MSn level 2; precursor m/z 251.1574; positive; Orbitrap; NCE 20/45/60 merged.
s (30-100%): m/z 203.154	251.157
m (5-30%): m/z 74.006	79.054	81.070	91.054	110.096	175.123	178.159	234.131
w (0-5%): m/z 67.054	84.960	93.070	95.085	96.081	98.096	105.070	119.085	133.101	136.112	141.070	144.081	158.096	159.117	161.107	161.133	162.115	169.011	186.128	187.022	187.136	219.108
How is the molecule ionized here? [M+H]+
What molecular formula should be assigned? C14H22N2S
Determine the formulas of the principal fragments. 203.154 C13H19N2+; 178.159 C12H20N+; 74.006 C2H4NS+
What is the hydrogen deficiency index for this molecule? 5
Give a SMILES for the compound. CSC1=NC2(CCCCC2)C2=C(CCCC2)N1
